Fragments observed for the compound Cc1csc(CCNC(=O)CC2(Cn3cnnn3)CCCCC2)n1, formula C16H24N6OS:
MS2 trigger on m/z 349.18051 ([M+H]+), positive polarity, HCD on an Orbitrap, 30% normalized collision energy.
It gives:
- major [>30%]: 279.15269 153.13834 143.06347 126.03690
- moderate [5-30%]: 196.14422 154.12237 151.12272 114.03691
